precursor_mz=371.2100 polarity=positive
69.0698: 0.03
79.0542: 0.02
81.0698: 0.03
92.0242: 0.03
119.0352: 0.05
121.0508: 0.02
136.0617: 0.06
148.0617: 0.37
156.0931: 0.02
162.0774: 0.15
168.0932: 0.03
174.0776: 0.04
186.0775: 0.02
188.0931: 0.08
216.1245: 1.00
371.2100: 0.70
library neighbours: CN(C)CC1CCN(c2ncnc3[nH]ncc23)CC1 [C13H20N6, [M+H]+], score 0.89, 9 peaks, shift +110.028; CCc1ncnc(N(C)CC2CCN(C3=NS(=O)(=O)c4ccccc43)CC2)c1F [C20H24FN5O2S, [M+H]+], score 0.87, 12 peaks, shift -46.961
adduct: [M+H]+
formula: C18H23FN8
fragments: 216.1245 C11H14N5+, 188.0931 C9H10N5+, 174.0776 C8H8N5+, 162.0774 C7H8N5+, 148.0617 C6H6N5+, 136.0617 C5H6N5+, 119.0352 C5H3N4+
smiles: CCc1ncnc(N(C)CC2CCN(c3ncnc4nc[nH]c34)CC2)c1F
instrument: Orbitrap ID-X, MSn scans merged into one pseudo-MS2
collision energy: stepped or merged NCE 20/30/40/45/60
